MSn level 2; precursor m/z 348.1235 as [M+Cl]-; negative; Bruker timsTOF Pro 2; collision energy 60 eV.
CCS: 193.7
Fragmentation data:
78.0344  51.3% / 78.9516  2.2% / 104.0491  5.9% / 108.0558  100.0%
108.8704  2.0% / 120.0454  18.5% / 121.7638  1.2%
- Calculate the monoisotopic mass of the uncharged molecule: 313.1539
- What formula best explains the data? C16H19N5O2
- From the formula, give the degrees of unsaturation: 10
- List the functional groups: amide, pyridine, pyrimidine
- SMILES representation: Cc1nccc(NC2COCCC2NC(=O)c2ccncc2)n1
